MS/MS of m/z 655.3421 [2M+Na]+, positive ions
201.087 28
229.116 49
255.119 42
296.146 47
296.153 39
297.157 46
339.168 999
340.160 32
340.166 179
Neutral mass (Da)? 316.1760
What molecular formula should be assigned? C14H20N8O
SMILES: Cn1nnnc1N1CCC(c2cc(O)nc(N3CCCC3)n2)C1
What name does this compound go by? 6-[1-(1-methyl-1H-1,2,3,4-tetrazol-5-yl)pyrrolidin-3-yl]-2-(pyrrolidin-1-yl)pyrimidin-4-ol
Instrument: Bruker timsTOF Pro 2
Collision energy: 40 eV
